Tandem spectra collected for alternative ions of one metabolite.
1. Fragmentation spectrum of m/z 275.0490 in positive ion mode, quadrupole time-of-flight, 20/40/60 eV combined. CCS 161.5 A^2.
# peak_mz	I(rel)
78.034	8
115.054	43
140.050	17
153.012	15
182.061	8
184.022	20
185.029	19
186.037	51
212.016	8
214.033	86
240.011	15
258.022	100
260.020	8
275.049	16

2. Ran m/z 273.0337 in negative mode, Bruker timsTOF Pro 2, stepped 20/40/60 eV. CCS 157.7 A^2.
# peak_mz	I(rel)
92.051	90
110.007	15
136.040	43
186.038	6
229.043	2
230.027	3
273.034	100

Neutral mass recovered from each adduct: 274.0417 from 275.0490 as [M+H]+, 274.0410 from 273.0337 as [M-H]-.
Q: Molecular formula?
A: C13H10N2O3S
Q: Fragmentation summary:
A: from the [M+H]+ precursor, 258.022 C13H8NO3S+, 214.033 C12H8NOS+, 186.037 C11H8NS+, 184.022 C11H6NS+, 153.012 C6H5N2OS+
Q: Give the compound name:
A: 4-[(3-carbamoylpyridin-2-yl)sulfanyl]benzoic acid
Q: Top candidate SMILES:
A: NC(=O)c1cccnc1Sc1ccc(C(=O)O)cc1
